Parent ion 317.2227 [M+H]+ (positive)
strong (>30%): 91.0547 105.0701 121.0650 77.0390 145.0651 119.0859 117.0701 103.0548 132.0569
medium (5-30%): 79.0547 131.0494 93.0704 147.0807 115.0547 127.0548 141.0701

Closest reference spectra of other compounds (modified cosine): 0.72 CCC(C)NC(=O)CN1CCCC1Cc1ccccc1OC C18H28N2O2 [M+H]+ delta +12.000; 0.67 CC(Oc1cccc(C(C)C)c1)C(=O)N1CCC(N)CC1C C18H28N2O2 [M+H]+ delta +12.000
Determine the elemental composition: C19H28N2O2
Precursor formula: C19H29N2O2+
Fragment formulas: 145.0651 C10H9O+, 121.0650 C8H9O+, 105.0701 C8H9+, 91.0547 C7H7+, 77.0390 C6H5+
The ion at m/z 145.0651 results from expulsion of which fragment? C9H20N2O
Substructure-indicative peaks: 91.0547 = benzyl/tropylium; 77.0390 = phenyl
In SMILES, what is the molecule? CC(=O)N1CCC(NCc2ccc(C)cc2OCC2CC2)CC1
Name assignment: 1-[4-({[2-(cyclopropylmethoxy)-4-methylphenyl]methyl}amino)piperidin-1-yl]ethan-1-one
Which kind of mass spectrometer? Bruker timsTOF Pro 2
Collision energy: 60 eV
CCS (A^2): 181.2
